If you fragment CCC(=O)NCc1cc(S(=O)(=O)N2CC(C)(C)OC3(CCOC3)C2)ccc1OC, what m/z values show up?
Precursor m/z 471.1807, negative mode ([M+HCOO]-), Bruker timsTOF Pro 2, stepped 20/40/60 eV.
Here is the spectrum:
# major, > 30 %
425.1750
# moderate, 5–30 %
411.1592 471.1801 234.0807 393.1471 224.0379 364.1092 193.9917 146.0259 256.0647
# minor, ≤ 5 %
310.1112 192.1042
